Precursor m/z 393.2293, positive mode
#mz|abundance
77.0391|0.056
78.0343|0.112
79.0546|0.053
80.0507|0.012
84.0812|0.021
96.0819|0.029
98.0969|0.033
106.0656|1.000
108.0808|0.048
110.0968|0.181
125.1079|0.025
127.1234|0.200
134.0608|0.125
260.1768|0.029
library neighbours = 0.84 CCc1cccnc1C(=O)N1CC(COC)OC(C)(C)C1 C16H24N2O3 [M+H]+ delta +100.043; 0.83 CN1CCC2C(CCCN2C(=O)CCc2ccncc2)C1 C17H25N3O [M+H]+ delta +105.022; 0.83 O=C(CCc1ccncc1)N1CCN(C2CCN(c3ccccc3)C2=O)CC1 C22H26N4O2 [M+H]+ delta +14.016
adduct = [M+H]+
formula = C23H28N4O2
precursor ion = C23H29N4O2+
fragments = 134.0608 C8H8NO+; 127.1234 C7H15N2+; 110.0968 C7H12N+; 108.0808 C7H10N+; 106.0656 C7H8N+; 79.0546 C6H7+; 78.0343 C5H4N+; 77.0391 C6H5+
rdbe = 12
smiles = CC(C(=O)N1CC2CCCN(C(=O)C(C)c3cccnc3)C2C1)c1cccnc1
instrument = Bruker timsTOF Pro 2
collision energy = 60 eV
ccs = 188.4
